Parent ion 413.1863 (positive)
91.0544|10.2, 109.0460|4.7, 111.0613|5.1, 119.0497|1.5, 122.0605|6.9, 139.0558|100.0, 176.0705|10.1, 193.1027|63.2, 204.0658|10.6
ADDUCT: [M+H]+
FORMULA: C23H25FN2O4
FRAGMENTS: 204.0658 C11H10NO3+; 193.1027 C12H14FO+; 176.0705 C10H10NO2+; 139.0558 C8H8FO+; 122.0605 C7H8NO+; 111.0613 C7H8F+; 109.0460 C7H6F+; 91.0544 C7H7+
DIAGNOSTIC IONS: 109.0460 = fluorobenzyl, 91.0544 = benzyl/tropylium
SMILES: CC(NC(=O)CN1C(=O)CCOc2ccccc21)c1ccc(OCC2CC2)c(F)c1
INSTRUMENT: Bruker timsTOF Pro 2
COLLISION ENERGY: stepped 20/40/60 eV
CCS: 287.5
